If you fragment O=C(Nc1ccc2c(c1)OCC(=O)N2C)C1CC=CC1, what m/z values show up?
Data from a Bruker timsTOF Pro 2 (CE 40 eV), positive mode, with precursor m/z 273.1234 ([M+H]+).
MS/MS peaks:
peak_list = {177.0665: 100, 149.0714: 79, 179.0817: 29, 121.0766: 27, 67.0544: 16, 93.0579: 6, 94.0649: 6, 108.0441: 6, 122.0607: 5, 96.0446: 3, 189.0661: 2, 80.0490: 2, 95.0489: 2, 162.0555: 2}
Ion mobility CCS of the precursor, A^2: 166.2
